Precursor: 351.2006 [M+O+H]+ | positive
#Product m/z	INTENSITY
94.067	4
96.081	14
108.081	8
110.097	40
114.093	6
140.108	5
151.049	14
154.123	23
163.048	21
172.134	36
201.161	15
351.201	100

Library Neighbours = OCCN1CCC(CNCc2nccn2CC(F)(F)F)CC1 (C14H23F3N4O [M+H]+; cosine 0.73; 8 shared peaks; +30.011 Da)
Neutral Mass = 334.1980
Candidate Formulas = C15H25F3N4O (+1.1 ppm), C18H24F2N4 (+4.5 ppm), C17H34O2S2 (-4.8 ppm); 22 CHNOPSFCl formulas within 10 ppm
Formula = C15H25F3N4O
Groups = alcohol, secondary amine, tertiary amine, piperidine, imidazole, trifluoromethyl
Smiles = CC(O)CN1CCC(CNCc2nccn2CC(F)(F)F)CC1
Instrument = Bruker timsTOF Pro 2
Collision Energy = 20/40/60 eV combined
Ccs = 175.0
